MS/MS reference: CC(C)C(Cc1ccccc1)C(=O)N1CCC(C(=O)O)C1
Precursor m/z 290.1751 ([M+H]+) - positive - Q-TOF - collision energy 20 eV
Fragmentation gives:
>30%: 91.0553 [C7H7+] 105.0709 [C8H9+] 116.0714 [C5H10NO2+] 147.1175 [C11H15+] 290.1760 [C17H24NO3+]
5-30%: 98.0607 [C5H8NO+] 175.1129 [C12H15O+]
Ion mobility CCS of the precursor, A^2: 164.5
